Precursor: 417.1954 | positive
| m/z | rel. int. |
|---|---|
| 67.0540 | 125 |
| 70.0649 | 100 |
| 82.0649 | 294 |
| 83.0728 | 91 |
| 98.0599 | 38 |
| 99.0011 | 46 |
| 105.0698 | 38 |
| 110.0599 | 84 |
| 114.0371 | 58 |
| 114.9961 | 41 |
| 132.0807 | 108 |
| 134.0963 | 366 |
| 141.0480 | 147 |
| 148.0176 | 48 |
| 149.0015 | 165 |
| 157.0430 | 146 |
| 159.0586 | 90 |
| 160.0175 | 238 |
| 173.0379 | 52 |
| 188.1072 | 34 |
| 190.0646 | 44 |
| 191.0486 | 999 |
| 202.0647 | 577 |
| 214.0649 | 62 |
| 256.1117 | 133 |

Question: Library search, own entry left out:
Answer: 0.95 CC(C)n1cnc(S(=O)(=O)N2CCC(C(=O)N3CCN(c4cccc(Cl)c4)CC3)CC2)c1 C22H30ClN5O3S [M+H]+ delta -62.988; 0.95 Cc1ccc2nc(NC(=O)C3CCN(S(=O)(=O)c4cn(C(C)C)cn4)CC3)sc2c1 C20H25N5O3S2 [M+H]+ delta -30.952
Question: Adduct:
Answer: [M+H]+
Question: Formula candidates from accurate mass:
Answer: C21H28N4O3S (-0.2 ppm), C18H26F2N4O5 (+2.4 ppm), C15H34Cl2N6OS (-2.6 ppm), C16H28F4N4O2S (+2.9 ppm), C18H35ClF2N2S2 (-4.1 ppm); 61 CHNOPSFCl formulas within 5 ppm
Question: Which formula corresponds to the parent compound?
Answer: C21H28N4O3S
Question: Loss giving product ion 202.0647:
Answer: C14H17NO
Question: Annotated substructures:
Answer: amide; sulfonamide; benzene ring; piperidine; imidazole
Question: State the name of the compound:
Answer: 2-(1-{[1-(PROPAN-2-YL)-1H-IMIDAZOL-4-YL]SULFONYL}PIPERIDINE-4-CARBONYL)-1,2,3,4-TETRAHYDROISOQUINOLINE
Question: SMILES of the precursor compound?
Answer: CC(C)n1cnc(S(=O)(=O)N2CCC(C(=O)N3CCc4ccccc4C3)CC2)c1
Question: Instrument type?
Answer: Orbitrap ID-X
Question: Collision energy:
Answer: NCE 60
